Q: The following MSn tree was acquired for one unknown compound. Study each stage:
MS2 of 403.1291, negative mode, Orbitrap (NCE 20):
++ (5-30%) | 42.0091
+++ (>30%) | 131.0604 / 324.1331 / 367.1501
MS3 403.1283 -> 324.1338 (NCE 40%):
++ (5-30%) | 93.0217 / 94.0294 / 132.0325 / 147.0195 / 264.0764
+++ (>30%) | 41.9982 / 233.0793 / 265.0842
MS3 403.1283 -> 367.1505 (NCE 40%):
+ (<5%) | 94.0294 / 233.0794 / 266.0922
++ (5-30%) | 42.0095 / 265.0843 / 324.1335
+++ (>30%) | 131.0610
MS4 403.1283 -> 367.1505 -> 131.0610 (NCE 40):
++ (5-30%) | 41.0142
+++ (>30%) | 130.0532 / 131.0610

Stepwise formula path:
C18H20ClN6O3- -(ClH)-> C18H19N6O3- -(C10H12N4O3)-> C8H7N2-
{"adduct": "[M+Cl]-", "formula": "C18H20N6O3", "smiles": "COCCOc1cc(C(=O)NCc2nnnn2-c2ccc(C)cc2)ccn1"}
